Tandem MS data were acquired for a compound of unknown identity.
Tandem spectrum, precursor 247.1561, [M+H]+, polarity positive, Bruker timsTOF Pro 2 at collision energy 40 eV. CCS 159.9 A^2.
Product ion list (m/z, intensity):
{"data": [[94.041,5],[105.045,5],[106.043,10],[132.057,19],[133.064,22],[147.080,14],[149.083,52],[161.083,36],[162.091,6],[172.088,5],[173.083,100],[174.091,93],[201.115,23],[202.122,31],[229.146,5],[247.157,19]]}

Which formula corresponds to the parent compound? C13H18N4O. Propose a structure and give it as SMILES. CCc1nc(C#N)cc(N2CCCC2C(C)O)n1.
